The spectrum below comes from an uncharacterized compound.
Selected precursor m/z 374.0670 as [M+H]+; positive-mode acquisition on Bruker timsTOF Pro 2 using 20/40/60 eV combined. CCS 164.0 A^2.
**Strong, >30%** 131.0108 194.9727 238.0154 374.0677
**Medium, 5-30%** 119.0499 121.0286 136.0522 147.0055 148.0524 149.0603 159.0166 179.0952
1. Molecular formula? C16H14F3NO4S
2. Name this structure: N-[(2,3-dihydro-1,4-benzodioxin-2-yl)methyl]-2,3,4-trifluoro-N-methylbenzene-1-sulfonamide
3. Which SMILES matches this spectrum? CN(CC1COc2ccccc2O1)S(=O)(=O)c1ccc(F)c(F)c1F
